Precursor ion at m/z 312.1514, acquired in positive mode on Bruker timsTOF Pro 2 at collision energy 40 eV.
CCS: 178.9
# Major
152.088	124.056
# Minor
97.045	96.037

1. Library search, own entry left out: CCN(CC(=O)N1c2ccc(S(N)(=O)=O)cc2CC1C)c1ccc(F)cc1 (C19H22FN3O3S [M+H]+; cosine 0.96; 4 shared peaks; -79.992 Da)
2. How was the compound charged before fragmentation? [M+H]+
3. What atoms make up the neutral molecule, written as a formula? C18H18FN3O
4. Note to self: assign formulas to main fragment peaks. 152.088 C9H11FN+, 124.056 C7H7FN+
5. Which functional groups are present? aniline nitrogen; benzene ring; aryl fluoride
6. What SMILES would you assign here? CCN(Cc1nnc(-c2ccccc2C)o1)c1ccc(F)cc1
